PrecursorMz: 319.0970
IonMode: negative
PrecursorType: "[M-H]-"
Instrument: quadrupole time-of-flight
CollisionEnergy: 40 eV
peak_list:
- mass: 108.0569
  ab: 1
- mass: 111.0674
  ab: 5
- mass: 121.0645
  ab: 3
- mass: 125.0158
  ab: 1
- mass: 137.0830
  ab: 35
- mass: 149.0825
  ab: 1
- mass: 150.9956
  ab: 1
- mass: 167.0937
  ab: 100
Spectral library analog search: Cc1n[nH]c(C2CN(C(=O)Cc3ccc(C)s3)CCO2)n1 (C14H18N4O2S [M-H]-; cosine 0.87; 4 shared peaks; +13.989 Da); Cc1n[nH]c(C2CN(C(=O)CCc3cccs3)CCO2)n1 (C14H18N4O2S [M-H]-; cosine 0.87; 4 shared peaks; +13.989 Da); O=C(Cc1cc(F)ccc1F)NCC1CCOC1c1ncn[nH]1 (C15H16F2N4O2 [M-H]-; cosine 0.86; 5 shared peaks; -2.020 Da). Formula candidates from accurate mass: C15H17ClN4O2 (+0.9 ppm), C18H18F2OS (-1.1 ppm), C12H23ClF2O3S (+5.7 ppm), C21H14F2O (+9.4 ppm); 72 CHNOPSFCl formulas within 10 ppm. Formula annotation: C15H17ClN4O2. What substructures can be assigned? amide, benzene ring, aryl chloride. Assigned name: 2-(4-chlorophenyl)-N-{[5-(oxolan-2-yl)-4H-1,2,4-triazol-3-yl]methyl}acetamide. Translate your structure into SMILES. O=C(Cc1ccc(Cl)cc1)NCc1nnc(C2CCCO2)[nH]1.
